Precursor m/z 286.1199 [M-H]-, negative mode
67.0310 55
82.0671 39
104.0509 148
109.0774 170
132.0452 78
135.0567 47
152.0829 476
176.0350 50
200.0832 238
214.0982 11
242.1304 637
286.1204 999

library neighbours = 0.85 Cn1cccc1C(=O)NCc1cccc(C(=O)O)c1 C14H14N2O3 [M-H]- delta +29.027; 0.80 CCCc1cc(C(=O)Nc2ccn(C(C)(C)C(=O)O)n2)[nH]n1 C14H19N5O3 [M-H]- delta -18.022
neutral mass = 287.1270
formula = C15H17N3O3
fragments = 242.1304 C14H16N3O-, 200.0832 C11H10N3O-, 176.0350 C9H6NO3-, 152.0829 C7H10N3O-, 132.0452 C8H6NO-, 109.0774 C6H9N2-, 104.0509 C7H6N-, 67.0310 C3H3N2-
neutral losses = CO2 (carbon dioxide) to 242.1304
smiles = CCCn1nccc1C(=O)NCc1cccc(C(=O)O)c1
instrument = Bruker timsTOF Pro 2
collision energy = 20 eV
ccs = 177.4
